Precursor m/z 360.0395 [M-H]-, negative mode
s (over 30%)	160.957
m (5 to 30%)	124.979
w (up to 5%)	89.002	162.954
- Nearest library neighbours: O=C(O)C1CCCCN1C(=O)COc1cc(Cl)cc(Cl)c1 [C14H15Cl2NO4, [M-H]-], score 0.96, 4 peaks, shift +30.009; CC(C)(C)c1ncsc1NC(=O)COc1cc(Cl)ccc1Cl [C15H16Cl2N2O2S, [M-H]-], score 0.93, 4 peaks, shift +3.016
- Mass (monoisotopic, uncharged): 361.0484
- What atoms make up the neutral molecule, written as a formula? C15H17Cl2NO5
- Structure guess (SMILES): O=C(O)CN(C(=O)COc1ccc(Cl)cc1Cl)C1CCOCC1
- Exam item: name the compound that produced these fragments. 2-[2-(2,4-dichlorophenoxy)-N-(oxan-4-yl)acetamido]acetic acid
- MS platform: Bruker timsTOF Pro 2
- CE: 20/40/60 eV combined
- CCS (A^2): 183.7
